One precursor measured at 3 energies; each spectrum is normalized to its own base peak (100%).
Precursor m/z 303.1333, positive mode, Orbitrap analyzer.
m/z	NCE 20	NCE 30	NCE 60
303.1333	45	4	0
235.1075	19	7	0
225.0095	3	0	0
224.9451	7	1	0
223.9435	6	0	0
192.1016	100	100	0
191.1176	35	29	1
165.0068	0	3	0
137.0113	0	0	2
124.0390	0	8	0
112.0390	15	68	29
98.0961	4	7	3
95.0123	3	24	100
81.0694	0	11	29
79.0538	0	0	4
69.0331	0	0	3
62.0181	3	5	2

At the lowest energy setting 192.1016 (C11H14NO2+) is the base peak; at the highest, 95.0123 (C5H3O2+) is.
Q: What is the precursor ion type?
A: [M+H]+
Q: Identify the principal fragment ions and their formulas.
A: 235.1075 C12H15N2O3+; 192.1016 C11H14NO2+; 191.1176 C11H15N2O+; 112.0390 C5H6NO2+; 95.0123 C5H3O2+; 81.0694 C6H9+
Q: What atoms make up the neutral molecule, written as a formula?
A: C16H18N2O4
Q: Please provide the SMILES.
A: O=C(NC1CCCCC1NC(=O)c1ccco1)c1ccco1
